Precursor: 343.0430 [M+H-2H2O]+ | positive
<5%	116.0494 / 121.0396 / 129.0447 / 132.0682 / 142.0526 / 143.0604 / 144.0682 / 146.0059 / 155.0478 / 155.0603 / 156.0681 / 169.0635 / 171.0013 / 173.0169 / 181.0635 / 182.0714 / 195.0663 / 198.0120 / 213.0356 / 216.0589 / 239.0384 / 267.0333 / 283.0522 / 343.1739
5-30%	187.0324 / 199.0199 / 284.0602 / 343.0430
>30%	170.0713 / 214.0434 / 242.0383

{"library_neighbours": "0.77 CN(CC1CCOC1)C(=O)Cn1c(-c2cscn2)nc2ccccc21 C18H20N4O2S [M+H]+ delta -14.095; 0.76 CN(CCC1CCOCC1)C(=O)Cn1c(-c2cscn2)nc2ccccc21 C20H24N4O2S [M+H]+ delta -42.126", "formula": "C17H19BrN2O3", "precursor_ion": "C17H16BrN2O+", "fragments": "143.0604 C9H7N2+", "smiles": "CC12CCCCC1C2C(=O)NN=Cc1cc2c(cc1Br)OCO2", "instrument": "Orbitrap ID-X, MSn scans merged into one pseudo-MS2", "collision_energy": "stepped or merged NCE 20/30/40/60"}
